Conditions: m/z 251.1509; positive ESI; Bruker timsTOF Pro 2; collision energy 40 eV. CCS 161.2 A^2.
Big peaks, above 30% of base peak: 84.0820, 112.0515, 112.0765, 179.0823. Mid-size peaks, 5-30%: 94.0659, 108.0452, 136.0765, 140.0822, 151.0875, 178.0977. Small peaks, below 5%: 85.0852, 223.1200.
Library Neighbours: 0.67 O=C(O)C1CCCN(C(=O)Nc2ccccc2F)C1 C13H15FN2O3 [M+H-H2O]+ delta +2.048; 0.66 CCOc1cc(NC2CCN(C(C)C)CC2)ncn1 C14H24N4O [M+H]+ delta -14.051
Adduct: [M+H]+
Neutral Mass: 250.1430
Formula: C12H18N4O2
Fragments: 179.0823 C9H11N2O2+; 112.0515 C4H6N3O+; 84.0820 C5H10N+
Smiles: CCOc1cc(NC2CCCCNC2=O)ncn1
